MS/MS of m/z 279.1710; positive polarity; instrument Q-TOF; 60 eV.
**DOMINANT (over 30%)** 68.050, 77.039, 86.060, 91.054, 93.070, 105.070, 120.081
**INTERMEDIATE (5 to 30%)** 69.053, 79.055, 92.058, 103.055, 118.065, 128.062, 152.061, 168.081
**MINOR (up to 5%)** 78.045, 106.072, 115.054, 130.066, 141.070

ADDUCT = [M+H]+
FORMULA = C15H22N2O3
SMILES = CCOCc1ccccc1CNC(=O)C1CC(O)CN1
